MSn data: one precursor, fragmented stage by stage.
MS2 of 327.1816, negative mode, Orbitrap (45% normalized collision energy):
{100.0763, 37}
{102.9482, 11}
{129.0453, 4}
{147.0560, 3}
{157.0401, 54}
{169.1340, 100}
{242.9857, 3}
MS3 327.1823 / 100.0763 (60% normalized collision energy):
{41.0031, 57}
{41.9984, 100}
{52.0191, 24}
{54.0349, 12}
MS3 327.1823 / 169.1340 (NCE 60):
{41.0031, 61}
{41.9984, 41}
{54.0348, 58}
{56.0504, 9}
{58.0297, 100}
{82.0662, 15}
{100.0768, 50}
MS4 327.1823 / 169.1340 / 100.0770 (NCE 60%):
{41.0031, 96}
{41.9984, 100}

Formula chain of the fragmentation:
C18H23N4O2-, minus C13H13N3O gives C5H10NO-
C18H23N4O2-, minus C9H6N2O gives C9H17N2O-, minus C4H7N gives C5H10NO-
{"adduct": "[M-H]-", "formula": "C18H24N4O2", "smiles": "CCCNC(=O)C1CCCN(C(=O)Cc2ccc3cn[nH]c3c2)C1"}
